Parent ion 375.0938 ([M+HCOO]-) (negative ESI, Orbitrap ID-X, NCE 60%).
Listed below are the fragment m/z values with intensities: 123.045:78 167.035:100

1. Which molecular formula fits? C14H18O9
2. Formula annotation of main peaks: 167.035 C8H7O4-, 123.045 C7H7O2-
3. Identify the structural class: Carbohydrates and carbohydrate conjugates
4. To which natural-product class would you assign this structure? Polyketides / Phloroglucinols / Acyl phloroglucinols
5. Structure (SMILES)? CC(=O)c1c(O)cc(OC2OC(CO)C(O)C(O)C2O)cc1O
6. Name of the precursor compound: Phloracetophenone 4'-O-glucoside
7. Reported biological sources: Rhododendron ferrugineum, Bursera simaruba
